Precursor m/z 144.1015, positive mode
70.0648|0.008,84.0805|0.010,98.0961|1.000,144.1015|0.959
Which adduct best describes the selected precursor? [M+H]+
Neutral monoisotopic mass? 143.0946
Possible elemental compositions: C7H13NO2 (-2.8 ppm)
Identify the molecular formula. C7H13NO2
Precursor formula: C7H14NO2+
Major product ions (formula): 98.0961 C6H12N+
Classification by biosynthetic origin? Alkaloids / Ornithine alkaloids / Pyrrolidine alkaloids
Q: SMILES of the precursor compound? CN1CCCCC1C(=O)O
Exam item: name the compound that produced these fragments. 1-Methylpiperidine-2-carboxylic acid
Known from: Erythrochiton brasiliensis
MS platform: Orbitrap ID-X
Which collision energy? NCE 20%
